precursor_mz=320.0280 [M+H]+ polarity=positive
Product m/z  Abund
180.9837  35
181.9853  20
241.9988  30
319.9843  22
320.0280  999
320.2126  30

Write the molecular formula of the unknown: C15H14BrNO2
MS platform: Orbitrap ID-X
Energy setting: 20% (normalized)
